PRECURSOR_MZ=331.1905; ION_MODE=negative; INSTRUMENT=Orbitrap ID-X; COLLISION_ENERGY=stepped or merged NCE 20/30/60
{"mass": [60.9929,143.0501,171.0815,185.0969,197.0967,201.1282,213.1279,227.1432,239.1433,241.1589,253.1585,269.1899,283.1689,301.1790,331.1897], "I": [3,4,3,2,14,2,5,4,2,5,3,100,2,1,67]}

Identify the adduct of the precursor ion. [M-H]-
Monoisotopic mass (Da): 332.1988
Formula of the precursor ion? C20H27O4-
Interpret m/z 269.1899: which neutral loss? CH2O3
Elemental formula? C20H28O4
Molecule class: Benzenoids > Phenanthrenes and derivatives > Hydrophenanthrenes
Substance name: sphaeropsidin C
Best-matching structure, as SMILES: C=CC1(C)C=C2C(=O)CC3C(C)(C)CCCC3(C(=O)O)C2(O)CC1
